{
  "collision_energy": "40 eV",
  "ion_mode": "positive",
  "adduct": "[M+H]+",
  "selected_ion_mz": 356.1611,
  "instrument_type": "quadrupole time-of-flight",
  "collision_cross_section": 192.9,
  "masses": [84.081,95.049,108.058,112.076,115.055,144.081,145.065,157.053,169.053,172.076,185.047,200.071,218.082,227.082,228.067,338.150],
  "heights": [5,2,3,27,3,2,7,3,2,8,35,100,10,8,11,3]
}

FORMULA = C19H21N3O4
SMILES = COc1cccc(Oc2ccc(C(=O)NC3CCC(=O)NC3C)nc2)c1
